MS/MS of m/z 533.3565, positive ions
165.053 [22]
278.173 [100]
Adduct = [2M+Na]+
Formula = C14H25NO3
Fragments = 278.173 C14H25NNaO3+, 165.053 C7H10NaO3+
Rdbe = 3
Smiles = OC(=O)CC(C)(C)CC(=O)N1CCCC1C(C)C
Instrument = Bruker timsTOF Pro 2
Collision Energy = 40 eV
Ccs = 233.5
